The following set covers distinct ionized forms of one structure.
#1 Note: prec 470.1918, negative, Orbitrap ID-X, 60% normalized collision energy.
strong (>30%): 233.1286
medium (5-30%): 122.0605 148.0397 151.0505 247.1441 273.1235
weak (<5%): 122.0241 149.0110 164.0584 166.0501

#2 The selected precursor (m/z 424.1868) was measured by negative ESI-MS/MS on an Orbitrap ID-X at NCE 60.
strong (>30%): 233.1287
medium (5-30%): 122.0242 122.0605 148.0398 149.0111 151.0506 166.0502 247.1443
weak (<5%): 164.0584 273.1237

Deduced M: 425.1936 from 470.1918 as [M+HCOO]-, 425.1941 from 424.1868 as [M-H]-.
FORMULA	C23H27N3O5
FRAGMENTS	from the [M+HCOO]- precursor, 273.1235 C15H17N2O3-, 247.1441 C14H19N2O2-, 233.1286 C13H17N2O2-, 151.0505 C7H7N2O2-, 122.0605 C7H8NO-
SMILES	O=C(Cn1c2c(c(=O)n(C3CCCCC3)c1=O)CCC2)Nc1ccc2c(c1)OCCO2
